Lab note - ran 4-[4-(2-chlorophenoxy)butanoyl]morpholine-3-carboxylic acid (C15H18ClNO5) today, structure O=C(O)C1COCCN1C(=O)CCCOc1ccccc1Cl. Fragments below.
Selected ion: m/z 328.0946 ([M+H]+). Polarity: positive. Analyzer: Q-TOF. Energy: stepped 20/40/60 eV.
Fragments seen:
strong (>30%): 200.092
medium (5-30%): 197.037 132.066 86.060 130.050 328.095
weak (<5%): 141.010 155.026
